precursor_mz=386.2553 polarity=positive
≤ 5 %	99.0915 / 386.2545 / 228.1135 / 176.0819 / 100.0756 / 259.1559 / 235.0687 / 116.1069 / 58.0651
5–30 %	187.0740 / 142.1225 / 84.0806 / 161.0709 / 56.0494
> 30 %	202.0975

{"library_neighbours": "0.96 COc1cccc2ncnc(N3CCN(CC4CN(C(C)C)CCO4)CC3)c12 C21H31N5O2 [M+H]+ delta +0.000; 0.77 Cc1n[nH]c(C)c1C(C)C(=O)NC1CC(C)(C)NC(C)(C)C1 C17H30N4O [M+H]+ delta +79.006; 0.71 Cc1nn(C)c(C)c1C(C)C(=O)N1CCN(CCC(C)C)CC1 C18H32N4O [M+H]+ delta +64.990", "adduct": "[M]+", "neutral_mass": "386.2569", "formula": "C23H34N2O3", "fragments": "161.0709 C9H9N2O+, 142.1225 C8H16NO+, 84.0806 C5H10N+", "diagnostic_ions": "84.0806 = tetrahydropyridinium (piperidine type)", "smiles": "COc1ccccc1C(CNC(=O)C1(C2CC2)CCOCC1)N1CCCCC1", "instrument": "Orbitrap ID-X", "collision_energy": "45% (normalized)"}
